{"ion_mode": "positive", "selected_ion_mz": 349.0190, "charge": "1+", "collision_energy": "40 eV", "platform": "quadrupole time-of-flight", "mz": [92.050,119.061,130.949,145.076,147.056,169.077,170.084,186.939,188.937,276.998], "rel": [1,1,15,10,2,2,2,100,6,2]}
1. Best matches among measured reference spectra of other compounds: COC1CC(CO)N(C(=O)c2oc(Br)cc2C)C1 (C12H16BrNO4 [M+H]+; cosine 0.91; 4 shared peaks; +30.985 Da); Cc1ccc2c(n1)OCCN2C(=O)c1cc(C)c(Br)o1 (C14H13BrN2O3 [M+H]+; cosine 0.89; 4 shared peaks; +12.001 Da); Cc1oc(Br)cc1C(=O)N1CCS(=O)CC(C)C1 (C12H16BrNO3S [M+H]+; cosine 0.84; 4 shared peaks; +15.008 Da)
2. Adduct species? [M+H]+
3. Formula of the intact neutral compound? C15H13BrN2O3
4. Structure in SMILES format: Cc1cc(Br)oc1C(=O)N1CCC(=O)Nc2ccccc21
5. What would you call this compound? 5-(5-bromo-3-methylfuran-2-carbonyl)-2,3,4,5-tetrahydro-1H-1,5-benzodiazepin-2-one
